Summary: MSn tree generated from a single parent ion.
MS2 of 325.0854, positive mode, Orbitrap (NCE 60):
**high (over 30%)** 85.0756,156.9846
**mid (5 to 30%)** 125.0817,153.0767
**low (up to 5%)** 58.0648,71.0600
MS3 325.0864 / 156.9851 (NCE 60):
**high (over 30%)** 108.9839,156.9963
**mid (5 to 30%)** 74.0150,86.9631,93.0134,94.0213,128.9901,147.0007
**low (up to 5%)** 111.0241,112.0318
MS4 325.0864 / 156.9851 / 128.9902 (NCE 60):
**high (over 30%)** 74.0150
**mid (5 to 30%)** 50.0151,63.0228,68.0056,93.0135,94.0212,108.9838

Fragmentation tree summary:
C14H15ClFN4O2+, minus C7H12N4O gives C7H3ClFO+, minus CO gives C6H3ClF+
{"adduct": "[M+H]+", "formula": "C14H14ClFN4O2", "smiles": "CN(C)c1nc(OC)ncc1NC(=O)c1ccc(F)cc1Cl"}
